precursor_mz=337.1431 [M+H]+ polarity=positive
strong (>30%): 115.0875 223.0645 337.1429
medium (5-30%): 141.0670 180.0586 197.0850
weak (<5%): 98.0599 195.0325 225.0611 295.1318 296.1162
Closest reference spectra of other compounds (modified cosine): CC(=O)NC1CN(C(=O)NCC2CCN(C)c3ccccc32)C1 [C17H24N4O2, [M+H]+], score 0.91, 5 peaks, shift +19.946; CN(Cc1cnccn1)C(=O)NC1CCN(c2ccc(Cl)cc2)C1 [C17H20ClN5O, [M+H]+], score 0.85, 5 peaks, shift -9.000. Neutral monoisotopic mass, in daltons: 336.1353. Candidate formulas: C21H20O4 (-1.0 ppm), C16H21ClN4O2 (+1.5 ppm), C16H29ClOS2 (+2.9 ppm), C15H22F2O6 (-7.8 ppm); 63 CHNOPSFCl formulas within 10 ppm. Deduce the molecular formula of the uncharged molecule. C16H21ClN4O2. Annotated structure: CC(=O)NC1CN(C(=O)NC2CCN(c3ccc(Cl)cc3)C2)C1. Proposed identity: N-[1-(4-chlorophenyl)pyrrolidin-3-yl]-3-acetamidoazetidine-1-carboxamide. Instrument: Bruker timsTOF Pro 2. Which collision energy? 20 eV. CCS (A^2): 179.2.
